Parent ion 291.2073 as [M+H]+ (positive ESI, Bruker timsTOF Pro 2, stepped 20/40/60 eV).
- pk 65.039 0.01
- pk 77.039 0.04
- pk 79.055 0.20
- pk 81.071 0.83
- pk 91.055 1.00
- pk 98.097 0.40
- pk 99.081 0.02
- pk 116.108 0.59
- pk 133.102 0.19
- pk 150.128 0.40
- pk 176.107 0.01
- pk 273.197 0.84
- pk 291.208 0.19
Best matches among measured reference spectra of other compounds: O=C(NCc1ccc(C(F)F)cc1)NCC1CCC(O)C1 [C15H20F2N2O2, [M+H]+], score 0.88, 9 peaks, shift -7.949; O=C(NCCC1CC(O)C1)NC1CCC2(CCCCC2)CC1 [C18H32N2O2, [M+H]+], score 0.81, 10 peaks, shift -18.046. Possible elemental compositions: C14H27FN2O3 (-1.9 ppm), C17H26N2O2 (+2.1 ppm), C15H31O3P (-3.6 ppm), C16H31ClO2 (-4.3 ppm), C10H23FN8O (+7.4 ppm); 8 CHNOPSFCl formulas within 10 ppm. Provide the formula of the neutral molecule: C17H26N2O2. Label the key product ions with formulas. 273.197 C17H25N2O+, 150.128 C10H16N+, 116.108 C6H14NO+, 91.055 C7H7+, 81.071 C6H9+. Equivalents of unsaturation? 6. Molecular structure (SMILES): CCC(CNC(=O)NCC1CCC(O)C1)c1ccccc1.
